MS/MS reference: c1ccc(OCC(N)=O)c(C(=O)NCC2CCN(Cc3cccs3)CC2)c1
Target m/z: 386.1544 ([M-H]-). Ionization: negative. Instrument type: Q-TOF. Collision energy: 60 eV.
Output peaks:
92.0505 : 100, 145.0417 : 48, 93.0347 : 41, 231.1131 : 28, 329.1330 : 13, 188.0705 : 10, 136.0383 : 5, 149.0475 : 5
Ion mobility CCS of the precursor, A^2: 212.7
